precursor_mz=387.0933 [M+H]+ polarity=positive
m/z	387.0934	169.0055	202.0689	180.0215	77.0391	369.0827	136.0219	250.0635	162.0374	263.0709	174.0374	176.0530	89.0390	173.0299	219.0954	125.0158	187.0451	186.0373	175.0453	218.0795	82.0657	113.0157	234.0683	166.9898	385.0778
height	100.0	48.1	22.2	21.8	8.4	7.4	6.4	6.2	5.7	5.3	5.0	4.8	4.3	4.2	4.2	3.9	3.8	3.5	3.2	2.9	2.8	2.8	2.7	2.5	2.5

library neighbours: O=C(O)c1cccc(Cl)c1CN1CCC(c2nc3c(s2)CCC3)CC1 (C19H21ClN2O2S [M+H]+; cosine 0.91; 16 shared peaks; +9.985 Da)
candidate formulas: C20H19ClN2O2S (+1.2 ppm), C17H20ClFN2O3S (-1.8 ppm), C11H20Cl2N6O5 (-3.1 ppm), C18H18F3O4P (-9.0 ppm); 185 CHNOPSFCl formulas within 10 ppm
formula: C20H19ClN2O2S
smiles: O=C(O)c1cccc(Cl)c1CN1CCC(c2nc3ccccc3s2)CC1
instrument: Bruker timsTOF Pro 2
collision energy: 20/40/60 eV combined
ccs: 184.1
